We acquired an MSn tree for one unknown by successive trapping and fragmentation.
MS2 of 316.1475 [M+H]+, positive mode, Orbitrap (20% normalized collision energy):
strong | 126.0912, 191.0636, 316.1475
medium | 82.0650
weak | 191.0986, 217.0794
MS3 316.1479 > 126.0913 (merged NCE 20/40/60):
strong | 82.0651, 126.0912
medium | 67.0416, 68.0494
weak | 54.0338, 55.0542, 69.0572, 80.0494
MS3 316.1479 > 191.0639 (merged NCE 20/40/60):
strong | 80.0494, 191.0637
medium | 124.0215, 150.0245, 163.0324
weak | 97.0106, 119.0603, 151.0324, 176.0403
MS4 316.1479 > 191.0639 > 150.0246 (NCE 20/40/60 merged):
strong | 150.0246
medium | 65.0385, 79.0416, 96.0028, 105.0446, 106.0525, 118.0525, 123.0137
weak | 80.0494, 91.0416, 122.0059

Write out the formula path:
C17H22N3OS+ -(C10H10N2S)-> C7H12NO+
C17H22N3OS+ -(C7H11NO)-> C10H11N2S+ -(C3H5)-> C7H6N2S+
- Determine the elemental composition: C17H21N3OS
- In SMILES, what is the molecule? O=C(CCC1CCNC1)Nc1ccc2nc(C3CC3)sc2c1
